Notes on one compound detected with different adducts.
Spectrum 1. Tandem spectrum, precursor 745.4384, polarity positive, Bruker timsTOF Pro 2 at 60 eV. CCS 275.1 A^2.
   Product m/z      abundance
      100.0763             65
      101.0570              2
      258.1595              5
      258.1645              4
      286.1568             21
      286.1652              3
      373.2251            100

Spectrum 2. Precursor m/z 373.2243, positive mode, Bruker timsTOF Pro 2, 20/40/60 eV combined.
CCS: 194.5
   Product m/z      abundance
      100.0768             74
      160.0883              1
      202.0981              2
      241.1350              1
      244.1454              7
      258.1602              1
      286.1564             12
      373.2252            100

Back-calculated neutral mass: 372.2156 from 745.4384 as [2M+H]+; 372.2170 from 373.2243 as [M+H]+.
1. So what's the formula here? C20H28N4O3
2. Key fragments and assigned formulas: from the [2M+H]+ precursor, 373.2251 C20H29N4O3+; 286.1568 C16H20N3O2+; 258.1595 C15H20N3O+; 100.0763 C5H10NO+
3. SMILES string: N#Cc1c2c(n(CC3CCCO3)c1NC(=O)CN1CCOCC1)CCCC2
